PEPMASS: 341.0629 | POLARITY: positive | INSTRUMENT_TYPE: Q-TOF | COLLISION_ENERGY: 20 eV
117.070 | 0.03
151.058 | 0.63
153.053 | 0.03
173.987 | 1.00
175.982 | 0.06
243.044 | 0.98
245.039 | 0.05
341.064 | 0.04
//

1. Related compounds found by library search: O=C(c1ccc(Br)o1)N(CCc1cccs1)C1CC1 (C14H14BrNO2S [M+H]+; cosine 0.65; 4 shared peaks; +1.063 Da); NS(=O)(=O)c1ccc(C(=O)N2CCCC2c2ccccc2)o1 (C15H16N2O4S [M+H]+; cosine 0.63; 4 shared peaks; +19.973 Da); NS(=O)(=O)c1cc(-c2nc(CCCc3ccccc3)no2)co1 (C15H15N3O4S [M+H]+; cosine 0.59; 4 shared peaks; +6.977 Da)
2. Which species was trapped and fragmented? [M+H]+
3. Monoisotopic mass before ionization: 340.0551
4. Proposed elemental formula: C14H16N2O4S2
5. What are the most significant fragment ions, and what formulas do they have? 243.044 C9H11N2O4S+, 173.987 C5H4NO4S+, 151.058 C9H11S+
6. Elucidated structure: Cc1ccc(C2CCCN2C(=O)c2coc(S(N)(=O)=O)c2)s1
7. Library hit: 4-[2-(5-methylthiophen-2-yl)pyrrolidine-1-carbonyl]furan-2-sulfonamide
